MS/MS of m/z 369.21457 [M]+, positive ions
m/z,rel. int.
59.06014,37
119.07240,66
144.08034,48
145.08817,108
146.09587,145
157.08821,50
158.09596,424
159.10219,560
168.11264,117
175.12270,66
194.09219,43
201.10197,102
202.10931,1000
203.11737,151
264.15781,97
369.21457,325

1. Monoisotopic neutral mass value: 369.2165
2. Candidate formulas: C15H27F4N5O (-0.1 ppm), C20H27N5O2 (-3.7 ppm), C11H29FN9O2P (-4.0 ppm); 17 CHNOPSFCl formulas within 5 ppm
3. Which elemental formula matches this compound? C20H27N5O2
4. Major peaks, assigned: 203.11737 C12H15N2O+, 158.09596 C11H12N+, 146.09587 C10H12N+
5. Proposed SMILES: Cc1noc(C2CCCN(C(=O)NCC3CCN(c4ccccc4)C3)C2)n1
6. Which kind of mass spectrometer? Orbitrap ID-X
7. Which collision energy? 20% (normalized)
